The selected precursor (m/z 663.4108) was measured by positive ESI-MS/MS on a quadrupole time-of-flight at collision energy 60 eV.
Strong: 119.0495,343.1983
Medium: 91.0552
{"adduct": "[2M+Na]+", "formula": "C18H28N2O3", "fragments": "119.0495 C8H7O+, 91.0552 C7H7+", "smiles": "COc1ccc(CCC(C)NC(=O)NC2CCC(O)CC2)cc1", "name": "1-(4-hydroxycyclohexyl)-3-[4-(4-methoxyphenyl)butan-2-yl]urea"}
